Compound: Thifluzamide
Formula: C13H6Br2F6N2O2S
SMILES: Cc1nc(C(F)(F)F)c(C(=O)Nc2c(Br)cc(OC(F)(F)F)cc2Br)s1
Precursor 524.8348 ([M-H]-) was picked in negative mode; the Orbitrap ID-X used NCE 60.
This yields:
78.918 37 Br-
84.990 3 CF3O-
124.967 100
165.994 11 C5H3F3NS-
